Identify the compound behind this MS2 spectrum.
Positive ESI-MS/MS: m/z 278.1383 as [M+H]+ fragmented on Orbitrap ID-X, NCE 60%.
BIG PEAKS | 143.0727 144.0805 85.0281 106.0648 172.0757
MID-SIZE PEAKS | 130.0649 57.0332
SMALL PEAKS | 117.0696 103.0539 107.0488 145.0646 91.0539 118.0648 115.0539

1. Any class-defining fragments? 91.0539 = benzyl/tropylium
2. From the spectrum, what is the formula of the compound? C15H19NO4
3. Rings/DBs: 7
4. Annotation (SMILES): C(Cc1ccc(NC(=O)C2CC2OCC)cc1)C(=O)O
